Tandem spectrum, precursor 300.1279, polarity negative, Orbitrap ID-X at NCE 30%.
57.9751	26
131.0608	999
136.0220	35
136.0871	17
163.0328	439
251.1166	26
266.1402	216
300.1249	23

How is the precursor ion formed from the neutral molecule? [M-H]-. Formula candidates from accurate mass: C17H20ClN3 (+2.0 ppm), C15H19N5S (-3.1 ppm), C15H16FN5O (+4.3 ppm); 15 CHNOPSFCl formulas within 5 ppm. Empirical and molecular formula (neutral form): C15H19N5S. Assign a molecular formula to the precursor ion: C15H18N5S-. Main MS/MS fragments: 163.0328 C8H7N2S-, 136.0220 C7H6NS-. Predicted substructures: aniline nitrogen; benzene ring. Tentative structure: Cc1ccc(NC(=S)NN(C)c2nc(C)cnc2C)cc1.
